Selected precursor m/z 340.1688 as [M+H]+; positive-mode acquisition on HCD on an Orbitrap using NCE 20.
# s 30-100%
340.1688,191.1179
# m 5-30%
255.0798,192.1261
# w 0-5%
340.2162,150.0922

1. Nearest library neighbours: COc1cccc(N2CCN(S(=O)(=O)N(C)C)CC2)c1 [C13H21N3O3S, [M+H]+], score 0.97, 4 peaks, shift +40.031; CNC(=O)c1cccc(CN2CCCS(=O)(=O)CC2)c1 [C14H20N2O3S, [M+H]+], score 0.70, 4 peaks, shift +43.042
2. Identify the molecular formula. C16H25N3O3S
3. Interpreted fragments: 255.0798 C11H15N2O3S+, 192.1261 C11H16N2O+, 191.1179 C11H15N2O+
4. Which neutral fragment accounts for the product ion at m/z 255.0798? C5H11N
5. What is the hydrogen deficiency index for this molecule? 6
6. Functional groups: methoxy, aniline nitrogen, sulfonamide, benzene ring, piperazine, pyrrolidine
7. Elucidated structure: COc1ccccc1N1CCN(S(=O)(=O)N2CCC(C)C2)CC1
